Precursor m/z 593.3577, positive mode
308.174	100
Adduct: [2M+Na]+
Neutral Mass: 285.1841
Formula: C17H23N3O
Precursor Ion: C34H46N6NaO2+
Instrument: Bruker timsTOF Pro 2
Collision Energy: 40 eV
Ccs: 259.9
